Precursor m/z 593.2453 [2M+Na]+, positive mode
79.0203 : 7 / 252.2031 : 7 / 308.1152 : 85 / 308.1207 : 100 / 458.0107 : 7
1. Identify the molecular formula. C16H16FN3O
2. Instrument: Bruker timsTOF Pro 2
3. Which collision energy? 60 eV
4. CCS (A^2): 243.0
